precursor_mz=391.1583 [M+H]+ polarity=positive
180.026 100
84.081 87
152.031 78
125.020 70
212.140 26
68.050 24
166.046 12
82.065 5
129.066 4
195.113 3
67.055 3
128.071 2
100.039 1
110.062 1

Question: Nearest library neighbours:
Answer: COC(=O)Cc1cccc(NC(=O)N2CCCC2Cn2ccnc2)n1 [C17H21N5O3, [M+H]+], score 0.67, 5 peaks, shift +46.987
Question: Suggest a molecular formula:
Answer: C19H20F2N4O3
Question: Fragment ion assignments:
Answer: 180.026 C9H4F2NO+, 152.031 C8H4F2N+, 84.081 C5H10N+
Question: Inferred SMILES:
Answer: O=C(c1cc2c(F)c(F)ccc2[nH]1)N1CCC(N2C(=O)OC3CNCC32)CC1
Question: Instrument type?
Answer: Bruker timsTOF Pro 2
Question: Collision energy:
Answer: 60 eV
Question: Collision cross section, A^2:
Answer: 189.3
